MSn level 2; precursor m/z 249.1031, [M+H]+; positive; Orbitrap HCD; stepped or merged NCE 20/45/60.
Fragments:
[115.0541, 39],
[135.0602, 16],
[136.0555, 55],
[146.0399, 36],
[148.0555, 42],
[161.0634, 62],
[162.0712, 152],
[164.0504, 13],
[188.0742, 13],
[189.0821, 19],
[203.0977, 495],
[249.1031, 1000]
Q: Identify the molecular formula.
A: C13H13FN2O2
Q: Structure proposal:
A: Cc1nn(-c2ccc(F)cc2)c(C)c1CC(=O)O
